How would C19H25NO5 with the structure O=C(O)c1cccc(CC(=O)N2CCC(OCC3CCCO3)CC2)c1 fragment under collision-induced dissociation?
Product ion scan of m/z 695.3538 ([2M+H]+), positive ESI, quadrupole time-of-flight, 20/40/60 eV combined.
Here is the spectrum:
mass,Intensity
84.0817,9
228.1028,9
246.1133,29
348.1820,100
